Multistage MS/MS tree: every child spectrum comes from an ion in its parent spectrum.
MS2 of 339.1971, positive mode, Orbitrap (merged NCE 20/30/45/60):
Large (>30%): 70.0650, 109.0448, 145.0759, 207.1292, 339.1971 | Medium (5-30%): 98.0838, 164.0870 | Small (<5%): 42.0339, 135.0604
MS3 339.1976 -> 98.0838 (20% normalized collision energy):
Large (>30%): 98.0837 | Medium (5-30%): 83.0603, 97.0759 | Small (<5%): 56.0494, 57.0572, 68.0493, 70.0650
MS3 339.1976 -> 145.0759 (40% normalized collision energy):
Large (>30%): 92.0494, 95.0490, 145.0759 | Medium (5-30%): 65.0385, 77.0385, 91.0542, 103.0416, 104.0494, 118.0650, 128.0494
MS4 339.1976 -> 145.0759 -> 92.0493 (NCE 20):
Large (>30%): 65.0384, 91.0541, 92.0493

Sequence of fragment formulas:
C20H24FN4+ -(C15H14FN2)-> C5H10N2+
C20H24FN4+ -(C11H15FN2)-> C9H9N2+ -(C3H3N)-> C6H6N+
ADDUCT	[M+H]+
FORMULA	C20H23FN4
SMILES	Cn1c(CN2CCN(Cc3cccc(F)c3)CC2)nc2ccccc21
